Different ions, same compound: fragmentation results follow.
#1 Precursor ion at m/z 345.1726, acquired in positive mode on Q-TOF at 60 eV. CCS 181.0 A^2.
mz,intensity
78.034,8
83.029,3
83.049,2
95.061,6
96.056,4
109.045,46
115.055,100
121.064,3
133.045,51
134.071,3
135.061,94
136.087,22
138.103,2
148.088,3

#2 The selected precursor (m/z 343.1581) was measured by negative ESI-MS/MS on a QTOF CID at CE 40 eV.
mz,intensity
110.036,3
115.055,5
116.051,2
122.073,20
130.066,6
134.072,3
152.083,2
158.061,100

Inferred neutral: 344.1653 from 345.1726 as [M+H]+, 344.1654 from 343.1581 as [M-H]-
Top-ranked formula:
C18H21FN4O2
Label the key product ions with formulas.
from the [M+H]+ precursor, 136.087 C7H10N3+, 135.061 C9H8F+, 133.045 C9H6F+, 115.055 C9H7+, 109.045 C7H6F+
Annotation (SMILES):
Cc1nnc(C2OCCC2CNC(=O)C2(c3ccccc3F)CC2)[nH]1
